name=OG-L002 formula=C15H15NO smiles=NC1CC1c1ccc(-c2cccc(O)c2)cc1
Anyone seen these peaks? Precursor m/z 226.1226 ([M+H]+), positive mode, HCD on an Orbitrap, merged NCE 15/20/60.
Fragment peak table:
#M/Z  RelativeIntensity (%)  Ion
115.0543  5  C9H7+
152.0622  4  C12H8+
153.0700  3  C12H9+
165.0701  33  C13H9+
166.0779  15  C13H10+
181.0652  23  C13H9O+
181.1015  20  C14H13+
189.0701  18
190.0779  13  C15H10+
191.0859  16  C15H11+
194.0730  26  C14H10O+
209.0965  100  C15H13O+
